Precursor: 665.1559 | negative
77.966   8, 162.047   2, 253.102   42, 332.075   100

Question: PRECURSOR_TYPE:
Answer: [2M-H]-
Question: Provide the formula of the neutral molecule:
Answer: C12H19N3O4S2
Question: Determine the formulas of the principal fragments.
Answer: 77.966 NO2S-
Question: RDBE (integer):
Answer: 5
Question: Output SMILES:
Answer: c1ccccc1CS(=O)(=O)NC1CCN(S(N)(=O)=O)CC1
Question: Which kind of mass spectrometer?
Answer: Bruker timsTOF Pro 2
Question: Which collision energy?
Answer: stepped 20/40/60 eV
Question: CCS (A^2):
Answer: 232.2
